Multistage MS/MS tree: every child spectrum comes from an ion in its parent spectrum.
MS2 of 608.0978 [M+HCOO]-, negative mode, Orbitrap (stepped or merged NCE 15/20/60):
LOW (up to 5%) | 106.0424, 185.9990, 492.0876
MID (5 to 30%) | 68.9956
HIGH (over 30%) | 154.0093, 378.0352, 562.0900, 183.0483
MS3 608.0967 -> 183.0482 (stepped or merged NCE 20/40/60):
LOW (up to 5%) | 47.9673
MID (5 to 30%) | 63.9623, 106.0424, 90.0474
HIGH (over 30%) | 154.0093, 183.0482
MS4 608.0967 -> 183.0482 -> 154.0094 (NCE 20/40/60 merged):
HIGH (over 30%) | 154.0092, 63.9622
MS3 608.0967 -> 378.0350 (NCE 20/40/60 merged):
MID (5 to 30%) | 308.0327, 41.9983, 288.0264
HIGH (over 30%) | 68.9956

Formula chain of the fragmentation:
C26H21F7NO6S- -(C17H10F7NO4)-> C9H11O2S- -(C2H5)-> C7H6O2S-
1. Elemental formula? C25H20F7NO4S
2. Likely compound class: Benzenoids > Benzene and substituted derivatives > Biphenyls and derivatives
3. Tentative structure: CCS(=O)(=O)c1ccc(CC(=O)Nc2ccc(-c3ccc(C(O)(C(F)(F)F)C(F)(F)F)cc3F)cc2)cc1
